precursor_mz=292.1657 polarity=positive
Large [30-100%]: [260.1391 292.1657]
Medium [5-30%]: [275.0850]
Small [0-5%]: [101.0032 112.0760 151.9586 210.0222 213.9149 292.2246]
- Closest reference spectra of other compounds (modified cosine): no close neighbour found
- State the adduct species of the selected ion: [M+H]+
- Monoisotopic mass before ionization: 291.1583
- Deduce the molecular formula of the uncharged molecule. C15H21N3O3
- Loss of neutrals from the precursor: CH4O (methanol) to 260.1391
- What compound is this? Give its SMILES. COC1(CNc2cc(C)nc3onc(C)c23)CCOCC1
- Instrument: Orbitrap ID-X
- Energy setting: 20% (normalized)
